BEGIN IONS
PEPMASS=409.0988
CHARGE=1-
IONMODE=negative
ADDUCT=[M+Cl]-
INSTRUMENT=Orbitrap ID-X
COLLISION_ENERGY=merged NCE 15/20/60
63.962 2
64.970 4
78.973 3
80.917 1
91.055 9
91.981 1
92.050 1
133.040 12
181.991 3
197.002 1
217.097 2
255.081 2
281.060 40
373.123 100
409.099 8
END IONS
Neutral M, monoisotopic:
374.1300
What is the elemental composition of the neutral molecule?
C19H22N2O4S
Key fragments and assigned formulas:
373.123 C19H21N2O4S-; 281.060 C12H13N2O4S-; 91.055 C7H7-; 64.970 HO2S-
Annotated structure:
O=C(Cc1ccccc1)Nc1ccc(S(=O)(=O)NCC2CCCO2)cc1
Proposed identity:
2-phenyl-N-(4-{[(tetrahydro-2-furanylmethyl)amino]sulfonyl}phenyl)acetamide
